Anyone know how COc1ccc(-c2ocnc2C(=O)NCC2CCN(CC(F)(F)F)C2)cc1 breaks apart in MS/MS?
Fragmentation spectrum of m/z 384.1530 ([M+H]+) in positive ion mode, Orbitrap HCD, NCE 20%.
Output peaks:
# ProductMz|Height
164.068|16
166.083|6
176.070|8
202.049|32
204.065|15
209.089|11
215.081|20
220.060|54
366.141|6
384.153|100
